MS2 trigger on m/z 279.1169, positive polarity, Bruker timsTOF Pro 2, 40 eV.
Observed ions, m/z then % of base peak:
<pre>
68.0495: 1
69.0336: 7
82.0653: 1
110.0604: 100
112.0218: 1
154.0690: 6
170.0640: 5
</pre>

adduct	[M+H]+
formula	C14H18N2O2S
name	3-[(4,5-dimethyl-1,3-oxazol-2-yl)methyl]-6-methyl-2,3,4,5,6,7-hexahydro-1,3-benzothiazol-2-one
smiles	Cc1nc(Cn2c3c(sc2=O)CC(C)CC3)oc1C
